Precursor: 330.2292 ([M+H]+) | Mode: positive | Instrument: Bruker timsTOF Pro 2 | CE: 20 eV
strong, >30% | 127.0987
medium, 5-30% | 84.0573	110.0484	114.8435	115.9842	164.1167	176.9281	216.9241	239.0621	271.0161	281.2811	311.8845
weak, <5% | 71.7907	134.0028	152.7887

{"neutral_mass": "329.2216", "formula": "C18H27N5O", "precursor_ion": "C18H28N5O+", "rdbe": "8", "groups": "urea, benzene ring", "smiles": "CC(NC(=O)N(C)Cc1ncnn1C)c1ccc(C(C)(C)C)cc1", "name": "1-[1-(4-tert-butylphenyl)ethyl]-3-methyl-3-[(1-methyl-1H-1,2,4-triazol-5-yl)methyl]urea"}
